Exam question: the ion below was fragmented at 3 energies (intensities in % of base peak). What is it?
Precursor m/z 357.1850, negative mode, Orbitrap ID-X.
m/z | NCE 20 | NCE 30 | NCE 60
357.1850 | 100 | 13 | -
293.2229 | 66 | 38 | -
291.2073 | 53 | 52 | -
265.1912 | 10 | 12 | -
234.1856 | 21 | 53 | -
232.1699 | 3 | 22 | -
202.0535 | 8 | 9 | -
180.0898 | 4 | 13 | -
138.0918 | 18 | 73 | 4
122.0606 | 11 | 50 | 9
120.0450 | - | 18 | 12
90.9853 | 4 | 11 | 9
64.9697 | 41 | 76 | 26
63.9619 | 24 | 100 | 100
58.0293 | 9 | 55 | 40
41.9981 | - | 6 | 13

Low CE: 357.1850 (C17H29N2O4S-) most intense. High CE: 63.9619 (O2S-) most intense.
What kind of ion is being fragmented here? [M-H]-. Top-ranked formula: C17H30N2O4S. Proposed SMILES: CC(=O)N1CC2(C1)C(C(=O)NC(C)(C)CC(C)(C)C)CCS2(=O)=O.
